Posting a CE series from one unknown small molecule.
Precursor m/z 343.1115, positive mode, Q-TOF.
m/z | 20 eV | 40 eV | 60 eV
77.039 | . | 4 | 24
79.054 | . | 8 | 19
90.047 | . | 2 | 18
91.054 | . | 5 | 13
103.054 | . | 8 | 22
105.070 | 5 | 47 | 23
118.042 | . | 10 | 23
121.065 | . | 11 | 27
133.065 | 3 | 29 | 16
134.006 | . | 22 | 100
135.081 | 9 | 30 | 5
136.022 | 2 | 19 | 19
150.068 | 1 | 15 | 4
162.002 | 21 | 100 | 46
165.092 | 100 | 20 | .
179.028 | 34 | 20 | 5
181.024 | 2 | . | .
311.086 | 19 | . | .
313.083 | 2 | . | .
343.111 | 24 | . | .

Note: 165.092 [C10H13O2+] is the top peak at low CE, replaced by 134.006 [C7H4NS+] once the energy is high.
- What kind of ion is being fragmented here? [M+H]+
- Exercise: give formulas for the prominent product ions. 311.086 C17H15N2O2S+, 179.028 C8H7N2OS+, 165.092 C10H13O2+, 162.002 C8H4NOS+, 150.068 C9H10O2+, 136.022 C7H6NS+, 135.081 C9H11O+, 134.006 C7H4NS+
- Formula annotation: C18H18N2O3S
- What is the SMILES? C(=O)(NC(COC)c1cccc(OC)c1)c1ccc2ncsc2c1
